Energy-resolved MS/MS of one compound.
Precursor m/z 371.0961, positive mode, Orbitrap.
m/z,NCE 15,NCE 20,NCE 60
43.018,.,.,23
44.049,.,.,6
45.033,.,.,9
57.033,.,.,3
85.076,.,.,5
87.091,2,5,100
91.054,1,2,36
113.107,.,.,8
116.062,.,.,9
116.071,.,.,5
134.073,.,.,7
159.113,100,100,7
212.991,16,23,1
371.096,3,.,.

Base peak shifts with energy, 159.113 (C7H15N2O2+) first, then 87.091 (C4H11N2+) at the top of the ramp.
1. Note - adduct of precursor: [M+H]+
2. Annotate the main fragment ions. 212.991 C9H10BrO+, 159.113 C7H15N2O2+, 87.091 C4H11N2+, 43.018 C2H3O+
3. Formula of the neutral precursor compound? C16H23BrN2O3
4. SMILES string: CC(O)C(=O)N1CCN(C(C)(CO)c2ccc(Br)cc2)CC1
